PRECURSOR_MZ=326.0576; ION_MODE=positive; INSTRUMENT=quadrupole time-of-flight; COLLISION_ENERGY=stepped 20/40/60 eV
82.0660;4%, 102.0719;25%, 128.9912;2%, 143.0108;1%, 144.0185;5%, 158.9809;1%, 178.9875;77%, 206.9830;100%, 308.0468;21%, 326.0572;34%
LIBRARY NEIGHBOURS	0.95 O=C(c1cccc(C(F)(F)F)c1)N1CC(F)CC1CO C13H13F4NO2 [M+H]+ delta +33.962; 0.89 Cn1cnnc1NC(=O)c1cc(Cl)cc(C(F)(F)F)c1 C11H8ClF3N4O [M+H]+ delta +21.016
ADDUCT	[M+H]+
FORMULA	C13H12ClF4NO2
NEUTRAL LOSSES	H2O (water) to 308.0468
RDBE	6
GROUPS	amide; alcohol; benzene ring; pyrrolidine; trifluoromethyl; aryl chloride
SMILES	O=C(c1ccc(Cl)c(C(F)(F)F)c1)N1CC(F)CC1CO
NAME	[(2S,4S)-1-[4-chloro-3-(trifluoromethyl)benzoyl]-4-fluoropyrrolidin-2-yl]methanol
